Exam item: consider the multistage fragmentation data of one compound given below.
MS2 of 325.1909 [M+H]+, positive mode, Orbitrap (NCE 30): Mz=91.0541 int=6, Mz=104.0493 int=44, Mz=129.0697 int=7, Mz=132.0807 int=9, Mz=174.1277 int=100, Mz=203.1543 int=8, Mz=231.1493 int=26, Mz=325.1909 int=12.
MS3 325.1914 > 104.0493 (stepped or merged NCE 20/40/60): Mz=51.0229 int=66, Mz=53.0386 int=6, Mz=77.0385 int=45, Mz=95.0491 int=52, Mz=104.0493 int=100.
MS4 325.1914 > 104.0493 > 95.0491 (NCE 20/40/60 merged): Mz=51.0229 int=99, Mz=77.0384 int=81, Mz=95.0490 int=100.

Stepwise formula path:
C20H25N2O2+ -(C13H19NO2)-> C7H6N+
Formula	C20H24N2O2
Smiles	CCCCCC(=NNC(=O)COc1ccccc1)c1ccccc1
Name	2-PHENOXY-N'-[(1Z)-1-PHENYLHEXYLIDENE]ACETOHYDRAZIDE
